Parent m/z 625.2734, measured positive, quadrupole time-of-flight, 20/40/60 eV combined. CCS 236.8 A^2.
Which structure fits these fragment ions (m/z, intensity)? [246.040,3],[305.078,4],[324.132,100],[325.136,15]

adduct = [2M+Na]+
formula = C16H19N3O3
rdbe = 9
